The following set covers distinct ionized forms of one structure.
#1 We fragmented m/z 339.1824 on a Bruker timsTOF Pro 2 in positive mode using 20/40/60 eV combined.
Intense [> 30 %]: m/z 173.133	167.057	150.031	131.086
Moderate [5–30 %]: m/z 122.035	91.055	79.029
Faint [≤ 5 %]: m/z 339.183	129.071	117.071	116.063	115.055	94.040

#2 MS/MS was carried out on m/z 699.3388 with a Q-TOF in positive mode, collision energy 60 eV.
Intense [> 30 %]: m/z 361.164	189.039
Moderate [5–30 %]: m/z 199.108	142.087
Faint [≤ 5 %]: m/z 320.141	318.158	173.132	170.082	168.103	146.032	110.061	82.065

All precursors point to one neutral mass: 338.1751 from 339.1824 as [M+H]+; 338.1748 from 699.3388 as [2M+Na]+.
What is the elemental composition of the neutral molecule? C19H22N4O2
Main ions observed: from the [2M+Na]+ precursor, 361.164 C19H22N4NaO2+, 189.039 C6H6N4NaO2+
Structure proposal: CC(C)c1ccc2c(c1)C(NC(=O)c1nccnc1C(N)=O)CCC2
